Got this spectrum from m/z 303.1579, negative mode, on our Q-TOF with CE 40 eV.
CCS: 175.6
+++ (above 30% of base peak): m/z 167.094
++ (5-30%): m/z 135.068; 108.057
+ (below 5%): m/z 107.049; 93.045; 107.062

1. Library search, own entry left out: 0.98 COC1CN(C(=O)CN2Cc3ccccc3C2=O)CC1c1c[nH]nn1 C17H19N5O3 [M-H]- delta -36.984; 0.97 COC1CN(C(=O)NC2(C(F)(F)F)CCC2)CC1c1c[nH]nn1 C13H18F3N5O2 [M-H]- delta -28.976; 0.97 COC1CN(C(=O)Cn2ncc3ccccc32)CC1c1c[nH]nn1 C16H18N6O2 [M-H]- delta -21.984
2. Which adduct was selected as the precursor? [M-H]-
3. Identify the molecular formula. C14H20N6O2
4. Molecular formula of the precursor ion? C14H19N6O2-
5. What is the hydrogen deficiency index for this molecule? 8
6. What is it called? 2-(3,5-dimethyl-1H-pyrazol-1-yl)-1-[(3S,4S)-3-methoxy-4-(1H-1,2,3-triazol-4-yl)pyrrolidin-1-yl]ethan-1-one
7. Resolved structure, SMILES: COC1CN(C(=O)Cn2nc(C)cc2C)CC1c1c[nH]nn1
